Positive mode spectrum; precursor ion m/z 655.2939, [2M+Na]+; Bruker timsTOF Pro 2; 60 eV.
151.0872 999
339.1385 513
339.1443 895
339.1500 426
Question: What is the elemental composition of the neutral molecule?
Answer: C16H20N4O3
Question: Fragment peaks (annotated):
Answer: 151.0872 C8H11N2O+
Question: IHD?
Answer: 9
Question: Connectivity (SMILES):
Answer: COc1nc(C)ccc1C(=O)NC1CCOC1c1ccnn1C
